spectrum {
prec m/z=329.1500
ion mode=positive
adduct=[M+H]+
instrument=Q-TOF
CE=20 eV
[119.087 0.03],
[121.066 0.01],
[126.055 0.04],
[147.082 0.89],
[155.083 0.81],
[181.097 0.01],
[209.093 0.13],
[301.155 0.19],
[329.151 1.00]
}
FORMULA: C18H20N2O4
SMILES: O1c2ccc(C)cc2CCC1C(=O)N1CC(c2cc(CO)on2)C1
